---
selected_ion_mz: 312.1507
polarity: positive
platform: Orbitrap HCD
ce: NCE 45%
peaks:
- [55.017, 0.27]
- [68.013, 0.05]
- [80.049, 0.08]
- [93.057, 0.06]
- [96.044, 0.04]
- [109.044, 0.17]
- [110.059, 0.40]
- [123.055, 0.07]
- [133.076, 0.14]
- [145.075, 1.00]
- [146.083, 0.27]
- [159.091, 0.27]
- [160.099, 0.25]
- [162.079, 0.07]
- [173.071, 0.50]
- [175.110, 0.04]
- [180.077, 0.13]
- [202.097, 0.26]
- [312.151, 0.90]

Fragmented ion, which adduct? [M+H]+
What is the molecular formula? C18H18FN3O
Exercise: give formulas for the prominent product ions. 202.097 C11H12N3O+, 173.071 C10H9N2O+, 146.083 C9H10N2+, 145.075 C9H9N2+, 55.017 C3H3O+
Notes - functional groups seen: amide, benzene ring, pyridine, imidazole, aryl fluoride
Proposed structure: Cc1ccc2nc(C)c(C(=O)N(C)Cc3ccc(F)cc3)n2c1
